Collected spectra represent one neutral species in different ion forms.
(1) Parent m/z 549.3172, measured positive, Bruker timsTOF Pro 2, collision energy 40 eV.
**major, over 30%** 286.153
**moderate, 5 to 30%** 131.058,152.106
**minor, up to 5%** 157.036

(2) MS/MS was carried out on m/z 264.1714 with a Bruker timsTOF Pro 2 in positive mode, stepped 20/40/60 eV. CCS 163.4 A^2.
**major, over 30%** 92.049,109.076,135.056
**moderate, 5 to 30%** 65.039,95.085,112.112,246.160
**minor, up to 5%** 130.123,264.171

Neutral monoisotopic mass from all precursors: 263.1640 from 549.3172 as [2M+Na]+, 263.1641 from 264.1714 as [M+H]+.
{"formula": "C14H21N3O2", "fragments": "from the [2M+Na]+ precursor, 286.153 C14H21N3NaO2+, 152.106 C7H15NNaO+, 131.058 C6H8N2Na+", "smiles": "O=C(NCc1ccccn1)NCC1(O)CCCCC1"}
